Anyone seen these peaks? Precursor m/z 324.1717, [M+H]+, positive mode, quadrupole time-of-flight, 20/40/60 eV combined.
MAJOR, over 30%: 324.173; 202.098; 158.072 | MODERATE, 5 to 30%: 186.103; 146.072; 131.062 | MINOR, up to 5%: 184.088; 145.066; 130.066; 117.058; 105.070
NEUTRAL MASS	323.1634
PRECURSOR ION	C19H22N3O2+
FRAGMENTS	202.098 C11H12N3O+; 186.103 C11H12N3+; 158.072 C9H8N3+; 146.072 C8H8N3+
FORMULA	C19H21N3O2
RDBE	11
GROUPS	alcohol; benzene ring; pyridine; pyrazole
SMILES	CCc1cccc(OCC(O)Cn2nccc2-c2cccnc2)c1
